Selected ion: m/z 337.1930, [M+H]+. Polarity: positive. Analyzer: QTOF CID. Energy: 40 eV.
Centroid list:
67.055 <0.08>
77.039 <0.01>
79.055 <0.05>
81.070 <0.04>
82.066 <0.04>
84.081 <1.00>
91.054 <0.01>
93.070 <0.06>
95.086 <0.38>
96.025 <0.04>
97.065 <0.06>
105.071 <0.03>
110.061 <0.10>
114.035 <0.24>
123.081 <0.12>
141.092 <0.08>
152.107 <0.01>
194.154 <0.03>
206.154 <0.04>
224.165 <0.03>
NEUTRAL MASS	336.1849
PRECURSOR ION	C18H26FN2O3+
FRAGMENTS	123.081 C8H11O+, 114.035 C5H5FNO+, 110.061 C6H8NO+, 95.086 C7H11+, 84.081 C5H10N+
DIAGNOSTIC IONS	84.081 = tetrahydropyridinium (piperidine type)
FORMULA	C18H25FN2O3
RDBE	7
GROUPS	amide; pyridine; piperidine; aryl fluoride
SMILES	O=C(CCC1CCOCC1)N1CCC(Oc2ncccc2F)CC1
